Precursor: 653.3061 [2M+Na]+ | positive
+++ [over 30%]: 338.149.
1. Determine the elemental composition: C17H21N3O3
2. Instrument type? Bruker timsTOF Pro 2
3. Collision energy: 40 eV
4. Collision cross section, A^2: 261.7
